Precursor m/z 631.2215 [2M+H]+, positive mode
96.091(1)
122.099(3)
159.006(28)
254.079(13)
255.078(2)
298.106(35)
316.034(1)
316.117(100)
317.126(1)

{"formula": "C15H16F3NO3", "groups": "carboxylic acid, amide, benzene ring, aryl fluoride", "smiles": "O=C(O)CC1CCCN(C(=O)c2cc(F)c(F)c(F)c2)CC1", "instrument": "Bruker timsTOF Pro 2", "collision_energy": "stepped 20/40/60 eV", "ccs": "226.9"}
